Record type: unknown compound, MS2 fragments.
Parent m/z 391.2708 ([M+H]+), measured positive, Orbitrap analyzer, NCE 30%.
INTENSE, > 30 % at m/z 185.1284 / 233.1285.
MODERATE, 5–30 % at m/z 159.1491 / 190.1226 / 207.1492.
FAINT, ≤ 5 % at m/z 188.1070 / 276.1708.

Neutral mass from [M+H]+: 391.2708 - 1.0073 = 390.2635 Da.
Of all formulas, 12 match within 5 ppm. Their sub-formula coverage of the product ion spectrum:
C21H34N4O3 +1.1 ppm, 100%
C18H35FN4O4 -1.8 ppm, 42%
C11H32F2N10O3 +2.1 ppm, 56%
C16H35ClN8O +3.3 ppm, 51%
C15H35N8O2P +3.8 ppm, 46%
The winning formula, C21H34N4O3, shows a +1.1 ppm deviation and RDBE 7.
So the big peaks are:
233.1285 C13H17N2O2+, loss of C8H18N2O
207.1492 C12H19N2O+, loss of C9H16N2O2
190.1226 C12H16NO+, loss of C9H19N3O2
185.1284 C9H17N2O2+, loss of C12H18N2O
159.1491 C8H19N2O+, loss of C13H16N2O2
Suggested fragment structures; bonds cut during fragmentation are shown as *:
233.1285 *C(=O)NC1CCN(c2ccccc2OC)CC1
207.1492 *NC1CCN(c2ccccc2OC)CC1
190.1226 *C1CCN(c2ccccc2OC)CC1
185.1284 *C(=O)NCCN1CCOC(C)(C)C1
Record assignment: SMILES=COc1ccccc1N1CCC(NC(=O)NCCN2CCOC(C)(C)C2)CC1; formula=C21H34N4O3
